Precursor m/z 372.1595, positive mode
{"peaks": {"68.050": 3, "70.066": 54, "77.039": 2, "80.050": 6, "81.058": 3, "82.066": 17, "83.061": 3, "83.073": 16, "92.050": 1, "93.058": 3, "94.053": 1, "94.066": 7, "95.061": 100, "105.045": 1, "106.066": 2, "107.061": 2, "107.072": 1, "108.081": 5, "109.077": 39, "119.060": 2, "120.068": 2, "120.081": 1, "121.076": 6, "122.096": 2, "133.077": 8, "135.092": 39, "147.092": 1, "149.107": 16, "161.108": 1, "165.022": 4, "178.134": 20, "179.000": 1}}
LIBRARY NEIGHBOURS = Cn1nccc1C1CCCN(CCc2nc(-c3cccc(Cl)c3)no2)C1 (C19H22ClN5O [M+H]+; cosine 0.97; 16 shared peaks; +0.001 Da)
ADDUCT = [M+H]+
NEUTRAL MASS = 371.1513
CANDIDATE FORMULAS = C19H22ClN5O (+2.5 ppm), C11H23ClF5N5O (+2.9 ppm), C15H27ClFNO6 (+3.0 ppm), C16H28ClF2NO2S (+6.7 ppm); 76 CHNOPSFCl formulas within 10 ppm
FORMULA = C19H22ClN5O
PRECURSOR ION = C19H23ClN5O+
FRAGMENTS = 178.134 C10H16N3+, 135.092 C8H11N2+, 109.077 C6H9N2+, 95.061 C5H7N2+, 70.066 C4H8N+
GROUPS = tertiary amine, benzene ring, piperidine, pyrazole, aryl chloride
SMILES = Cn1nccc1C1CCCN(CCc2nc(-c3ccc(Cl)cc3)no2)C1
NAME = 1-{2-[3-(4-chlorophenyl)-1,2,4-oxadiazol-5-yl]ethyl}-3-(1-methyl-1H-pyrazol-5-yl)piperidine
INSTRUMENT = Bruker timsTOF Pro 2
COLLISION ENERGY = 60 eV
CCS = 193.1
